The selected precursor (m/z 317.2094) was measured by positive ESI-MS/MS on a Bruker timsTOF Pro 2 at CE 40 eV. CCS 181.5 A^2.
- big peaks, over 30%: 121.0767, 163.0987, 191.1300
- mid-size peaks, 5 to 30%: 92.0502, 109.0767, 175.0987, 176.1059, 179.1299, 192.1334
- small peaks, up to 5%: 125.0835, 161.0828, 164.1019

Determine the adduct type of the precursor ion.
[M+H]+
How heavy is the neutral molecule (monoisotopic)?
316.2012
PRECURSOR_FORMULA:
C16H25N6O+
Determine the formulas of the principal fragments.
191.1300 C10H15N4+; 176.1059 C11H14NO+; 175.0987 C9H11N4+; 163.0987 C8H11N4+; 121.0767 C7H9N2+
Fragment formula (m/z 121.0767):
C7H9N2+
From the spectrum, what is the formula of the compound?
C16H24N6O
Detected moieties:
alcohol; aniline nitrogen; pyridine
Proposed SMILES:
OC1CC(c2nnc(N(C)C)[nH]2)CC1CNc1cc(C)ccn1
